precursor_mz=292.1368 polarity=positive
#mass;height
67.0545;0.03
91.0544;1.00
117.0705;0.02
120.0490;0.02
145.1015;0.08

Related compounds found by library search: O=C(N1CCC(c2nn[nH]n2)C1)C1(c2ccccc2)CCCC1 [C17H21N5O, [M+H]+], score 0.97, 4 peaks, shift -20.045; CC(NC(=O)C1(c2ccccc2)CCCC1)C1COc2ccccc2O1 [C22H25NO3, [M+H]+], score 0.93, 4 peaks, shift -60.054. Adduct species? [M+H]+. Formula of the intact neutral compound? C16H21NO2S. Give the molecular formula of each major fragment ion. 145.1015 C11H13+; 91.0544 C7H7+. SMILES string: O=C(N1CCS(=O)CC1)C1(Cc2ccccc2)CCC1. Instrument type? Bruker timsTOF Pro 2. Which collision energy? 40 eV. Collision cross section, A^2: 163.6.
